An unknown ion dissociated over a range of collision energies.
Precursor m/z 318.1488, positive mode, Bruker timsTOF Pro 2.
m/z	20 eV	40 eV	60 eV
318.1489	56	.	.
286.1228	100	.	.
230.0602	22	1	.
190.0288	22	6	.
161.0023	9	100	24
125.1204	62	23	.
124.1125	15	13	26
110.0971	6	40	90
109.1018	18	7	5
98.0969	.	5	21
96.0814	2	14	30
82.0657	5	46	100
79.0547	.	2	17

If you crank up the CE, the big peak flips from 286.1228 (C12H20N3O3S+) to 82.0657 (C5H8N+).
{"adduct": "[M+H]+", "fragments": "286.1228 C12H20N3O3S+; 230.0602 C8H12N3O3S+; 161.0023 C4H5N2O3S+; 125.1204 C8H15N+; 124.1125 C8H14N+; 110.0971 C7H12N+; 109.1018 C8H13+; 98.0969 C6H12N+", "formula": "C13H23N3O4S", "smiles": "COCCC1CCCCN(S(=O)(=O)c2c(N)noc2C)C1"}
